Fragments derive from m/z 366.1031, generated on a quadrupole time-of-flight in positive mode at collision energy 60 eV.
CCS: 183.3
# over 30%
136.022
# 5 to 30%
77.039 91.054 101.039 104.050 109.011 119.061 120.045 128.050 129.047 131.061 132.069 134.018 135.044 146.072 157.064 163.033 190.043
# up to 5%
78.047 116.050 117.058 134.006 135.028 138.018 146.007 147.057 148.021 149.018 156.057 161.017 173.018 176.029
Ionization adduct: [M+H]+. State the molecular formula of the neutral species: C18H15N5O2S. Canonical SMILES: COc1ccccc1-c1noc(CSc2nncn2-c2ccccc2)n1.
